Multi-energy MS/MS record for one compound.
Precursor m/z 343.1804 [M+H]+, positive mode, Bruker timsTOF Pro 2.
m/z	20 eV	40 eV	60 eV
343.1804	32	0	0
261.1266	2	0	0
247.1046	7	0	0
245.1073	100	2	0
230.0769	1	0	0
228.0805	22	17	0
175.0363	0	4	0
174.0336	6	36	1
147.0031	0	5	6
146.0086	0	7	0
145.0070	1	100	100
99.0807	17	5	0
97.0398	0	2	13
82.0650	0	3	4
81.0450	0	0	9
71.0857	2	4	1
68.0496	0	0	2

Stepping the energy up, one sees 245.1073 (C9H17N4O2S+) lose its lead to 145.0070 (C4H5N2O2S+).
{"fragments": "245.1073 C9H17N4O2S+, 228.0805 C9H14N3O2S+, 145.0070 C4H5N2O2S+, 99.0807 C6H11O+", "formula": "C15H26N4O3S", "name": "3,3-dimethyl-N-{1-[(1-methyl-1H-pyrazol-4-yl)sulfonyl]piperidin-4-yl}butanamide", "smiles": "Cn1cc(S(=O)(=O)N2CCC(NC(=O)CC(C)(C)C)CC2)cn1"}
